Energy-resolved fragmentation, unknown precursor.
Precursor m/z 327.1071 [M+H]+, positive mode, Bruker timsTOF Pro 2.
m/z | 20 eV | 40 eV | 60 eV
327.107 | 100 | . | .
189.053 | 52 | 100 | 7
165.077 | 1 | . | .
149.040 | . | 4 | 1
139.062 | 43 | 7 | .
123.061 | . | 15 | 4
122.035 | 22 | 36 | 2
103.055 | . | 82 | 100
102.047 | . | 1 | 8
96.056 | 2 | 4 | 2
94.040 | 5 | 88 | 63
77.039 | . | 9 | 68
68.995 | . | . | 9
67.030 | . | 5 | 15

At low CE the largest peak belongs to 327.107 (C14H14F3N4O2+); by high CE, 103.055 (C8H7+) is largest.
fragments	189.053 C9H8F3O+, 139.062 C5H7N4O+, 122.035 C5H4N3O+, 103.055 C8H7+, 94.040 C4H4N3+, 77.039 C6H5+
formula	C14H13F3N4O2
smiles	CC(NC(=O)c1nccnc1N)c1ccc(OC(F)(F)F)cc1
